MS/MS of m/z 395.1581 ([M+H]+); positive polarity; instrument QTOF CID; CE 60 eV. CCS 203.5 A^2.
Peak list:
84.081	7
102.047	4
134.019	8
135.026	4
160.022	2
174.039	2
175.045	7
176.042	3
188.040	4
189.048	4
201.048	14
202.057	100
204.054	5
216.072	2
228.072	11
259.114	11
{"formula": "C18H26N4O2S2", "smiles": "CCN(CC)S(=O)(=O)c1ccc(-c2csc(N3CCN(C)CC3)n2)cc1", "name": "N,N-diethyl-4-[2-(4-methylpiperazin-1-yl)-1,3-thiazol-4-yl]benzene-1-sulfonamide"}
